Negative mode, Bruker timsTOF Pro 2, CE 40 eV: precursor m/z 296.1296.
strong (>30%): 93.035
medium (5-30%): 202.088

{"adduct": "[M-H]-", "formula": "C18H19NO3", "precursor_ion": "C18H18NO3-", "rdbe": "10", "smiles": "O=C(c1ccccc1O)N1CCC(Oc2ccccc2)CC1"}
